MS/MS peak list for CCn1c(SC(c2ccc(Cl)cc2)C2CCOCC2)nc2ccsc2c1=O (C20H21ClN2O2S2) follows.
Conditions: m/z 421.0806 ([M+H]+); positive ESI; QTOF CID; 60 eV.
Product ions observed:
• 167.958:10 <C6H2NOS2+>
• 165.047:5 <C10H10Cl+>
• 163.031:10 <C10H8Cl+>
• 141.071:5 <C11H9+>
• 130.079:6 <C10H10+>
• 128.063:19 <C10H8+>
• 127.055:9 <C10H7+>
• 125.016:100 <C7H6Cl+>
